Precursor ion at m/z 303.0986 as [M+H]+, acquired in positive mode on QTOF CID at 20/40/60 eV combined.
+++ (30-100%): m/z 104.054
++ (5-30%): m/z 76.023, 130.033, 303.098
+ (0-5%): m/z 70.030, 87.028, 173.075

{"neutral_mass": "302.0901", "precursor_ion": "C13H17F2N2O2S+", "fragments": "104.054 C4H10NS+; 76.023 C2H6NS+", "formula": "C13H16F2N2O2S", "rdbe": "6", "groups": "urea, thioether, benzene ring, aryl fluoride", "smiles": "O=C(NCCOc1ccc(F)cc1F)N1CCSCC1"}
